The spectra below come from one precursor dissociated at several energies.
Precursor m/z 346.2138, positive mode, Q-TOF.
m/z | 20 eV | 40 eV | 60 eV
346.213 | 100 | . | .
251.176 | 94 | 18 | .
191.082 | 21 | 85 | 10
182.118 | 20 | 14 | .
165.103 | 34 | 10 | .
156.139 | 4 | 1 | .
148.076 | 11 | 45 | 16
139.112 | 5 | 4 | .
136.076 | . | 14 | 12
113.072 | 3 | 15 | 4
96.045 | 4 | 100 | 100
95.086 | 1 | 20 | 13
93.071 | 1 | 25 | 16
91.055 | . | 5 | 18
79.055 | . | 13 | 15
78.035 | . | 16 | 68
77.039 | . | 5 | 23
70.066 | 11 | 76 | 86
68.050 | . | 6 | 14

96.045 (C5H6NO+) becomes the base peak at high energy, while 346.213 (C19H28N3O3+) holds that role at low energy.
adduct	[M+H]+
fragments	251.176 C14H23N2O2+, 191.082 C10H11N2O2+, 182.118 C10H16NO2+, 165.103 C9H13N2O+, 148.076 C9H10NO+, 136.076 C8H10NO+, 113.072 C5H9N2O+, 96.045 C5H6NO+
formula	C19H27N3O3
smiles	c1ccc(OC2CCN(C(=O)NCC3CCOC4(CCC4)C3)C2)nc1
